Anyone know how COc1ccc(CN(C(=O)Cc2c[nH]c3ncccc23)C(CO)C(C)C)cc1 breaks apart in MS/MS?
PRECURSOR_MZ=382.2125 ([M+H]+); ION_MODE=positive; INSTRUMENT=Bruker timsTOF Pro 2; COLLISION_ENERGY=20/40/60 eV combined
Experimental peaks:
<mz>77.039 121.065 131.061 132.068 159.056 218.093 230.129 382.214</mz>
<y>33 793 397 207 72 49 75 1000</y>
<annotation>"C6H5+" "C8H9O+" "C8H7N2+" "C8H8N2+" "C9H7N2O+" "C11H12N3O2+" "C13H16N3O+" "C22H28N3O3+"</annotation>
Collision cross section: 195.5
